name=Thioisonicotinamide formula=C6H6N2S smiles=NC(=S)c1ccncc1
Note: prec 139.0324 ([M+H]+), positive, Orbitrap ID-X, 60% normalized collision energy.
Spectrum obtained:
strong (>30%): 79.041 [C5H5N+] 112.021
medium (5-30%): 80.049 [C5H6N+] 105.045 106.052
weak (<5%): 53.038 68.049 78.034 [C5H4N+]
